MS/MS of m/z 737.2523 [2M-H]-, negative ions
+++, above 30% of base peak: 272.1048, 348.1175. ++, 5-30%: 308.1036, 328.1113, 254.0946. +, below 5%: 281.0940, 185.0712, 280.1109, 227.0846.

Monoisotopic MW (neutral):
369.1300
Which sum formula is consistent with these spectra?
C17H18F3N3O3
Precursor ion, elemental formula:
C34H35F6N6O6-
Write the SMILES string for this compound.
O=C(c1cnn(CCC(F)(F)F)c1)N1CCOC(c2cccc(O)c2)C1
Which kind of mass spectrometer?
Bruker timsTOF Pro 2
Collision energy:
60 eV
CCS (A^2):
251.5
